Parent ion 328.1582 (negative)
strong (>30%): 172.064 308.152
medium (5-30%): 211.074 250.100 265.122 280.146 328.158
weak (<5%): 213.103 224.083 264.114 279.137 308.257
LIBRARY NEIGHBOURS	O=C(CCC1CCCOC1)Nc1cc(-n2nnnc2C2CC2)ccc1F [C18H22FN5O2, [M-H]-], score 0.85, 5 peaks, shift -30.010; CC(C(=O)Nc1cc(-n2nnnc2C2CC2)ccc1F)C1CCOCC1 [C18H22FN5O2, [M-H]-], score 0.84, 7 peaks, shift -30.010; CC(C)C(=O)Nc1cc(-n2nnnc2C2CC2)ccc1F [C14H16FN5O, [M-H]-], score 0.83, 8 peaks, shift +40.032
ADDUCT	[M-H]-
CANDIDATE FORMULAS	C17H20FN5O (+0.9 ppm), C9H24FN7O3S (+2.9 ppm), C12H26F2N3O3P (-7.6 ppm), C19H23NO4 (+8.4 ppm); 35 CHNOPSFCl formulas within 10 ppm
FORMULA	C17H20FN5O
FRAGMENTS	308.152 C17H18N5O-
NEUTRAL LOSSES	FH (hydrogen fluoride) to 308.152
RDBE	10
GROUPS	amide, benzene ring, aryl fluoride
SMILES	CC(CC(=O)Nc1cc(-n2nnnc2C2CC2)ccc1F)C1CC1
INSTRUMENT	Bruker timsTOF Pro 2
COLLISION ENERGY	20 eV
CCS	181.8
